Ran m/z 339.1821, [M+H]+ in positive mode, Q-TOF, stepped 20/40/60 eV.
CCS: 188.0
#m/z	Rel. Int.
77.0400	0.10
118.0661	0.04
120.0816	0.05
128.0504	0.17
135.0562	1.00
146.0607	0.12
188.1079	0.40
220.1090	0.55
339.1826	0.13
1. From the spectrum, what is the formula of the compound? C19H22N4O2
2. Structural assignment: O=C(NCCCC(=O)N1CCc2ccccc21)c1cc(C2CC2)[nH]n1
